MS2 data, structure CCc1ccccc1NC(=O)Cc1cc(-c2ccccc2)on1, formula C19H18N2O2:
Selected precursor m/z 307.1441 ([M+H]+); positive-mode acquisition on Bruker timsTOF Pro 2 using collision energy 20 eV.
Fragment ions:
(103.055;3) C8H7+, (105.034;12) C7H5O+, (122.097;66) C8H12N+, (130.066;57) C9H8N+, (148.076;25) C9H10NO+, (158.061;56) C10H8NO+, (160.076;9) C10H10NO+, (176.071;7), (186.055;100) C11H8NO2+, (265.134;2) C17H17N2O+, (289.134;28) C19H17N2O+, (307.145;55) C19H19N2O2+
